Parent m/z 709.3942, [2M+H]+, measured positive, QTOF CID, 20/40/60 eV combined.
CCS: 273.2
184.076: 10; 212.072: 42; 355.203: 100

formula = C21H26N2O3
fragments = 355.203 C21H27N2O3+; 212.072 C13H10NO2+; 184.076 C12H10NO+
groups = amide, benzene ring, pyrrolidine
smiles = CC(C)COC1CCN(C(=O)c2nc(-c3ccccc3)oc2C2CC2)C1
name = 5-cyclopropyl-4-[3-(2-methylpropoxy)pyrrolidine-1-carbonyl]-2-phenyl-1,3-oxazole
